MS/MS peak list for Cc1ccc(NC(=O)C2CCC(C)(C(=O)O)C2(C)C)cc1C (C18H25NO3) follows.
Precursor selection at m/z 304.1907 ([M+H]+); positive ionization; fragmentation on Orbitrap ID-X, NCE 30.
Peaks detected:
258.1854,100 111.1165,88 286.1806,53 148.0755,27 69.0696,21 120.0806,4 122.0961,3
